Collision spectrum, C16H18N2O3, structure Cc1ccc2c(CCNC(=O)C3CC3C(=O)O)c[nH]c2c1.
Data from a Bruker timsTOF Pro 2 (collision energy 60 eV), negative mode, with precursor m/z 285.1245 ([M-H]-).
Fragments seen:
84.0466	100
110.0243	9
144.0797	8
156.0821	3
169.0762	3
